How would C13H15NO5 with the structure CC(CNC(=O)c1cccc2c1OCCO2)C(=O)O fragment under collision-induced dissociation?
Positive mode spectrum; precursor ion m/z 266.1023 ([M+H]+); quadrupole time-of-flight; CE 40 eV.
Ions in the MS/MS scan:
m=77.0394 i=24
m=79.0548 i=28
m=107.0138 i=211
m=107.0503 i=67
m=135.0453 i=53
m=137.0250 i=20
m=163.0400 i=1000
